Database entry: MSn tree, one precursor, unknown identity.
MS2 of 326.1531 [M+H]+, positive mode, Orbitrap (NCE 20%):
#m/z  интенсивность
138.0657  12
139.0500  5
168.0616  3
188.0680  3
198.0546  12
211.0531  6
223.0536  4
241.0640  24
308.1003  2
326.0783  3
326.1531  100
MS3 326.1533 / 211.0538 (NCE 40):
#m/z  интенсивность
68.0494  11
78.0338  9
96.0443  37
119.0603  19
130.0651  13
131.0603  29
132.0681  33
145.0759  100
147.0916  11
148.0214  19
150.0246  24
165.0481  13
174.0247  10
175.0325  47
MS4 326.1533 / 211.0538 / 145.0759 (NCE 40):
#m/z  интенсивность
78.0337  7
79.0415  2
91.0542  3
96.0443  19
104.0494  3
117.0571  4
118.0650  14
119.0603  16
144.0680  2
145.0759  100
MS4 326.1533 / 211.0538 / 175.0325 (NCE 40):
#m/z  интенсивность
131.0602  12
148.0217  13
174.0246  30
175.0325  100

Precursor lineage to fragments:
C15H24N3O3S+, minus C6H13NO gives C9H11N2O2S+, minus H2O2S gives C9H9N2+
C15H24N3O3S+, minus C6H13NO gives C9H11N2O2S+, minus H4O2 gives C9H7N2S+
State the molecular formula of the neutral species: C15H23N3O3S. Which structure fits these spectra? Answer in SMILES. C1CCCCN1S(=O)(=O)c1cccnc1N1CCC(CO)C1.
